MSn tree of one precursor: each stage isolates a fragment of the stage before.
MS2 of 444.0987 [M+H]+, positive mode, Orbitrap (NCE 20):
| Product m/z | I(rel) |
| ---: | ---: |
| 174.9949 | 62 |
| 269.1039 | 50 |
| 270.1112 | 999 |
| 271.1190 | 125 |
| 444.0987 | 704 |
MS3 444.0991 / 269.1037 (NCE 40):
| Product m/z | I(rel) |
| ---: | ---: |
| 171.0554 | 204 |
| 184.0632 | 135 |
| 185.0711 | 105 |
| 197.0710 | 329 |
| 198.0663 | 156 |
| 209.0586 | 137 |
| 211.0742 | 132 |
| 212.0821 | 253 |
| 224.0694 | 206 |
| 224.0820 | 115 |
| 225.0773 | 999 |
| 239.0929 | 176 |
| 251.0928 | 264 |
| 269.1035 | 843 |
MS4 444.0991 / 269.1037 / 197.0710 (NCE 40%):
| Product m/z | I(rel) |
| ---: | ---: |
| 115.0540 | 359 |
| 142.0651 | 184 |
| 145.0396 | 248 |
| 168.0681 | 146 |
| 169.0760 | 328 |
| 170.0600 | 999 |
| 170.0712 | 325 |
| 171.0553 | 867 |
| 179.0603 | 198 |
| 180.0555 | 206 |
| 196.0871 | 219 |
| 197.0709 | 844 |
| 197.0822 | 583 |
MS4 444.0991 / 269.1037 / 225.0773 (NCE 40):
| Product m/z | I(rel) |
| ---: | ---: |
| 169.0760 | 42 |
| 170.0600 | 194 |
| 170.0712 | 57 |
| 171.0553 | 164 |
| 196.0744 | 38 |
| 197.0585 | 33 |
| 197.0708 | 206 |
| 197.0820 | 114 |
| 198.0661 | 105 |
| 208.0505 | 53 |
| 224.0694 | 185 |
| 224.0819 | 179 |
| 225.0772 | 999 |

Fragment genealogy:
C21H20Cl2N5O2+, minus C7H7Cl2N gives C14H13N4O2+, minus C2H4O gives C12H9N4O+
Formula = C21H19Cl2N5O2
Class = Benzopyrazoles / Indazoles
Smiles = CC(Oc1ccc2[nH]nc(C=Cc3cnn(CCO)c3)c2c1)c1c(Cl)cncc1Cl
